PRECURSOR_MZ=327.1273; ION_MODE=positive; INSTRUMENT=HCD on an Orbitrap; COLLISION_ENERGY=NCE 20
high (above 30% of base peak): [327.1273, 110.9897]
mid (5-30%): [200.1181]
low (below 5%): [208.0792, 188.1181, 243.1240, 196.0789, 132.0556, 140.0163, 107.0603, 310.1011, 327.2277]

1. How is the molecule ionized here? [M+H]+
2. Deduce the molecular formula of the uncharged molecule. C17H18N4OS
3. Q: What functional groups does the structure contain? amide; nitrile; pyridine; piperidine; thiophene
4. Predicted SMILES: N#Cc1cccnc1N1CCC(CNC(=O)c2cccs2)CC1
